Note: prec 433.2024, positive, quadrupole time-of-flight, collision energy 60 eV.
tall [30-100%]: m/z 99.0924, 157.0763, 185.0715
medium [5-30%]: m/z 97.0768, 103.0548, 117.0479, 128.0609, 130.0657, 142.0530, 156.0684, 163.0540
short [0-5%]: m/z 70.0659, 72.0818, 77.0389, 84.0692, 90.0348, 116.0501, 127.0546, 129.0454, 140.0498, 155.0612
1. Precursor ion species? [M+H]+
2. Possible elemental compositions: C20H28N6O3S (+1.8 ppm), C13H22F6N10 (+4.2 ppm), C22H37ClO2S2 (+6.4 ppm); 155 CHNOPSFCl formulas within 10 ppm
3. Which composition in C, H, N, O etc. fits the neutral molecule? C20H28N6O3S
4. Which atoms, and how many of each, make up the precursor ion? C20H29N6O3S+
5. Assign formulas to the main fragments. 185.0715 C11H9N2O+; 157.0763 C10H9N2+; 130.0657 C9H8N+; 117.0479 C4H9N2S+; 116.0501 C8H6N+; 99.0924 C5H11N2+; 97.0768 C5H9N2+; 70.0659 C4H8N+
6. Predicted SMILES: Cc1cnn(-c2ccc(C(=O)N3CCN(S(=O)(=O)N4CCN(C)CC4)CC3)cc2)c1
